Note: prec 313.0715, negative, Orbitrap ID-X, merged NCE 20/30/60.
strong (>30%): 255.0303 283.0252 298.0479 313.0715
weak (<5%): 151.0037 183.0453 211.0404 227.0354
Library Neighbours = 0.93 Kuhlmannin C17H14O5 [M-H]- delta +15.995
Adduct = [M-H]-
Formula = C17H14O6
Precursor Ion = C17H13O6-
Np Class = Shikimates and Phenylpropanoids; Flavonoids; Flavonols
Name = Kumatakenin
Smiles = COc1cc(O)c2c(=O)c(OC)c(-c3ccc(O)cc3)oc2c1
Reported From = Glycyrrhiza glabra, Chiliadenus iphionoides, Glycyrrhiza aspera, Cistus laurifolius and others
